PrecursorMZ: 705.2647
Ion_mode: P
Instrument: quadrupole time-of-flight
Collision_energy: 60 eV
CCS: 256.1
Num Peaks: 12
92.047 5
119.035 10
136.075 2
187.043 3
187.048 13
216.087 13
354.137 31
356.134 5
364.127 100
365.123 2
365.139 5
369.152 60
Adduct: [2M+Na]+
Formula: C18H19N3O4
Fragments: 364.127 C18H19N3NaO4+, 187.048 C8H8N2NaO2+, 92.047 C4H7NNa+
Smiles: COc1cc(C#N)ccc1OCC(=O)N1CCCC1c1cc(C)no1
